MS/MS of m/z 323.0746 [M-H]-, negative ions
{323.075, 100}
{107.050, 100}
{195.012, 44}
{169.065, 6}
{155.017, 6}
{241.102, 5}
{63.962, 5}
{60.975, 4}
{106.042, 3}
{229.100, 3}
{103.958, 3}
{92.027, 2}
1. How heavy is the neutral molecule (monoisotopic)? 324.0820
2. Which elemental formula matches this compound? C19H16O3S
3. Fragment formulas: 195.012 C9H7O3S-, 169.065 C12H9O-, 155.017 C7H7O2S-
4. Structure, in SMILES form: Cc1ccc(S(=O)(=O)CC(=O)c2ccc3ccccc3c2)cc1
5. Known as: 1-(2-Naphthyl)-2-tosylethanone
6. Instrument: Orbitrap ID-X, MSn scans merged into one pseudo-MS2
7. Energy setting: merged NCE 20/40/45/60
